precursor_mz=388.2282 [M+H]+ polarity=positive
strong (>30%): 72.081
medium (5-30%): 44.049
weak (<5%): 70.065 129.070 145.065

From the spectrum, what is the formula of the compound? C26H29NO2. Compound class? Phenylpropanoids and polyketides / Stilbenes. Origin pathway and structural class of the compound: Shikimates and Phenylpropanoids; Flavonoids; Chalcones. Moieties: phenol; tertiary amine; benzene ring. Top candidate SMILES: c1cc(OCCN(C)C)ccc1C(=C(CC)c1ccccc1)c1ccc(O)cc1. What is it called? 4-Hydroxytamoxifen. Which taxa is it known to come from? Penicillium aurantiacobrunneum. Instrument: Orbitrap ID-X. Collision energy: 45% (normalized).
